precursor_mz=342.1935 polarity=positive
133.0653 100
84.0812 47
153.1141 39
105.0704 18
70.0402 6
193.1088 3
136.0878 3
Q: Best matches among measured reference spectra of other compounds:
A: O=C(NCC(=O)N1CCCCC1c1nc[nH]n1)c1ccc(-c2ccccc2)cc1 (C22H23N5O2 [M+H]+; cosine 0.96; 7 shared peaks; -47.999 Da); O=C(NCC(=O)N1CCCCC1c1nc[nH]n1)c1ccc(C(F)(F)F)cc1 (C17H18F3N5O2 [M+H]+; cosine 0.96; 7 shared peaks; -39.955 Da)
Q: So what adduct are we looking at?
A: [M+H]+
Q: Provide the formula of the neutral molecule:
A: C18H23N5O2
Q: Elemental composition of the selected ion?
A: C18H24N5O2+
Q: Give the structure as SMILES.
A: Cc1ccc(C(=O)NCC(=O)N2CCCCC2c2nc[nH]n2)cc1C
Q: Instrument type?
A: Bruker timsTOF Pro 2
Q: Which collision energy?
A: 40 eV
Q: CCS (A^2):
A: 186.5
